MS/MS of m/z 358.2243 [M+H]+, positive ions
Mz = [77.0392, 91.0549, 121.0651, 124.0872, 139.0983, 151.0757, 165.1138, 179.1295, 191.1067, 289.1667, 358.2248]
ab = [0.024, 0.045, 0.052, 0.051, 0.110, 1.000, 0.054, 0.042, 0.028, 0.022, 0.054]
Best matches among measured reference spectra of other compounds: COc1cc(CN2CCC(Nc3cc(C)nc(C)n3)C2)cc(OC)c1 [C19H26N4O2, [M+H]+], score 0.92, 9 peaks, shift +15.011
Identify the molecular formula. C19H27N5O2
Formula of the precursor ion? C19H28N5O2+
Which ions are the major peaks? 165.1138 C8H13N4+, 151.0757 C9H11O2+, 139.0983 C6H11N4+, 124.0872 C6H10N3+, 121.0651 C8H9O+
Structure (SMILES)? COc1cc(CN2CCC(Nc3ccnc(N(C)C)n3)C2)cc(OC)c1
Instrument: Bruker timsTOF Pro 2
Collision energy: 40 eV
Collision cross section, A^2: 194.0
